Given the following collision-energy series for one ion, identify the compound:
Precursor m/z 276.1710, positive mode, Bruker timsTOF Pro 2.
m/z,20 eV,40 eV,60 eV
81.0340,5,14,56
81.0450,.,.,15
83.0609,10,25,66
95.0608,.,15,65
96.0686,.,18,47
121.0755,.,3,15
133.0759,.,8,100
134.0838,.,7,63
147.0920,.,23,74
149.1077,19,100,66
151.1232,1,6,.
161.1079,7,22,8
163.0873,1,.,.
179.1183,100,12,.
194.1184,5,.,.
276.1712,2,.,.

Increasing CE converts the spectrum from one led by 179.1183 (C10H15N2O+) to one led by 133.0759 (C8H9N2+).
1. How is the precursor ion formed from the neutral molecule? [M+H]+
2. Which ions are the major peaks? 179.1183 C10H15N2O+; 161.1079 C10H13N2+; 149.1077 C9H13N2+; 147.0920 C9H11N2+; 134.0838 C8H10N2+; 133.0759 C8H9N2+; 121.0755 C7H9N2+; 96.0686 C5H8N2+
3. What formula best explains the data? C15H21N3O2
4. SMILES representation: C1CC(C(NCc2ccco2)c2nccn2C)CCO1
